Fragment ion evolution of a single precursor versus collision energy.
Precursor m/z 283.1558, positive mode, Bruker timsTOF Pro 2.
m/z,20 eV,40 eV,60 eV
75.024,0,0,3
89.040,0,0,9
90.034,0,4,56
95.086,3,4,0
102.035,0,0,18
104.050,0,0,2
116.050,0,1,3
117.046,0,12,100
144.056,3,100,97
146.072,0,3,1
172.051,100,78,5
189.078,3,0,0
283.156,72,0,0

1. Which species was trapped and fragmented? [M+H]+
2. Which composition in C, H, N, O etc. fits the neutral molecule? C16H18N4O
3. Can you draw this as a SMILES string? C1CC1C1CCCN1C(=O)c1cccc(-c2ncn[nH]2)c1
